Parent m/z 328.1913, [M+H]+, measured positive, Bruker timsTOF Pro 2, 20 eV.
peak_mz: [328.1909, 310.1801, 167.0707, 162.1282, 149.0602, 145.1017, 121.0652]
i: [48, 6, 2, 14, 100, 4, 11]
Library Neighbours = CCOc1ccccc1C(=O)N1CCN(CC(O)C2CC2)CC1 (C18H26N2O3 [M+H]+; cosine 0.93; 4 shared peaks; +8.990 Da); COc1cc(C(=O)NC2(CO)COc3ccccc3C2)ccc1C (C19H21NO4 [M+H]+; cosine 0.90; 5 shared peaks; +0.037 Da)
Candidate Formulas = C14H31Cl2N3O (-1.2 ppm), C20H25NO3 (+1.8 ppm), C15H31F2NS2 (-7.9 ppm); 28 CHNOPSFCl formulas within 10 ppm
Formula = C20H25NO3
Fragments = 162.1282 C11H16N+, 149.0602 C9H9O2+, 121.0652 C8H9O+
Smiles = CCOc1ccccc1C(=O)NCC(C)(CO)Cc1ccccc1
